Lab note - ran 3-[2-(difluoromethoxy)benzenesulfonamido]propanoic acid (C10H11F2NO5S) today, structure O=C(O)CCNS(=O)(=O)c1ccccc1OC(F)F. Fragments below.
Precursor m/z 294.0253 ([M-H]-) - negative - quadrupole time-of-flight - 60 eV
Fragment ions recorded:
- abundant, over 30%: 153.997 [C6H4NO2S-]
- less abundant, 5 to 30%: 77.966 [NO2S-] 78.035 93.035 [C6H5O-] 106.030 172.008 [C6H6NO3S-]
- low abundance, up to 5%: 108.023
CCS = 153.8
